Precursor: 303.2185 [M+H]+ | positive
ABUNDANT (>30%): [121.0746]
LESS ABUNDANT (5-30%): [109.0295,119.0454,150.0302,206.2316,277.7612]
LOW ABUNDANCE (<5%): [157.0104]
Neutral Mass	302.2107
Candidate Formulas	C17H26N4O (+1.9 ppm), C17H34S2 (+3.4 ppm), C15H31N2O2P (-3.6 ppm), C16H30O5 (+6.3 ppm); 9 CHNOPSFCl formulas within 10 ppm
Formula	C17H26N4O
Fragments	121.0746 C7H9N2+, 119.0454 C6H5N3+
Groups	amide, primary amine, pyrazole
Smiles	Cn1ncc(C2CCC2)c1CNC(=O)C1CC2CC(N)C2C1
Instrument	Bruker timsTOF Pro 2
Collision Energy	60 eV
Ccs	238.8
